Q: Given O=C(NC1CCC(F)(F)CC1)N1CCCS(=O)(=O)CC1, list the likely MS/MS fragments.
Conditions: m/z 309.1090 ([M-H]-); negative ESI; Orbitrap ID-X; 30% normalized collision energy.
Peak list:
63.9619 32
64.9697 8
148.0432 100
